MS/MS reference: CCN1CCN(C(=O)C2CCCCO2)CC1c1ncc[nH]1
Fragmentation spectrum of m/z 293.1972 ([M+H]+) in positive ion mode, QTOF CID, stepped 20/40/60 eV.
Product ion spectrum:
| Product m/z | rel. int. |
| ----- | ----- |
| 67.0542 | 2 |
| 69.0449 | 3 |
| 83.0602 | 4 |
| 84.0684 | 4 |
| 84.0804 | 4 |
| 85.0648 | 16 |
| 96.0685 | 2 |
| 97.0761 | 5 |
| 111.0919 | 16 |
| 112.0998 | 19 |
| 113.1075 | 21 |
| 141.1023 | 2 |
| 197.1657 | 7 |
| 225.1605 | 100 |
| 293.1980 | 22 |
Ion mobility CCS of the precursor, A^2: 165.8
